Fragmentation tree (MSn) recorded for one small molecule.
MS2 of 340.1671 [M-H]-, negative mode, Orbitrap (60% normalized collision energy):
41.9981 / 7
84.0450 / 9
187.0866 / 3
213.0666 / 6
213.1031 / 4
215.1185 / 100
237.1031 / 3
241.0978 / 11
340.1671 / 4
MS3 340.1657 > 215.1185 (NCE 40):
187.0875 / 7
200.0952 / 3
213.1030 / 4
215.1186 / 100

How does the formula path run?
C19H22N3O3- -(C6H7NO2)-> C13H15N2O-
{"formula": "C19H23N3O3", "class": "Amino acids, peptides, and analogues", "smiles": "Cc1oc2nc3c(c(NC(=O)CN4CCCC4=O)c2c1C)CCCC3", "name": "Coluracetam"}
